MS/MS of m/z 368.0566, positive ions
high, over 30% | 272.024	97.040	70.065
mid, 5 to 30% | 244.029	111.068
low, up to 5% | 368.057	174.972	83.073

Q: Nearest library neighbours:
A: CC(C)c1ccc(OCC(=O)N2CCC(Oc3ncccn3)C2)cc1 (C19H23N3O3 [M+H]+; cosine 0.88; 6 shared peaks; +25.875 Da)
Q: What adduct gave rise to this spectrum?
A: [M+H]+
Q: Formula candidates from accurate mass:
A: C16H15Cl2N3O3 (+0.8 ppm), C16H11F2NO7 (-2.8 ppm), C14H14ClN5O3S (-3.4 ppm); 69 CHNOPSFCl formulas within 5 ppm
Q: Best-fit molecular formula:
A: C16H15Cl2N3O3
Q: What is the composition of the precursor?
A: C16H16Cl2N3O3+
Q: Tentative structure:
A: O=C(COc1ccc(Cl)cc1Cl)N1CCC(Oc2ccncn2)C1
Q: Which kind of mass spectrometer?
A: Orbitrap ID-X
Q: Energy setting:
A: NCE 20%
